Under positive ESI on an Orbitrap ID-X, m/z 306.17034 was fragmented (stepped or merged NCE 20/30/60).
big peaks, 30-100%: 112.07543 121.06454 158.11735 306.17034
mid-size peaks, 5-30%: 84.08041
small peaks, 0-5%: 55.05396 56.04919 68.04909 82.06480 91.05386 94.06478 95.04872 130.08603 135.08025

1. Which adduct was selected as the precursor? [M+H]+
2. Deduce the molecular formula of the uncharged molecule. C17H23NO4
3. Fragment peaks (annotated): 158.11735 C8H16NO2+; 121.06454 C8H9O+; 112.07543 C6H10NO+; 94.06478 C6H8N+; 84.08041 C5H10N+; 56.04919 C3H6N+
4. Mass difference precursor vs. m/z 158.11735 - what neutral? C9H8O2
5. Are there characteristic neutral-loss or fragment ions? 121.06454 = methoxybenzyl, 91.05386 = benzyl/tropylium, 84.08041 = tetrahydropyridinium (piperidine type)
6. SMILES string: O(CC)C(=O)C1CCN(C(=O)Cc2ccc(OC)cc2)CC1
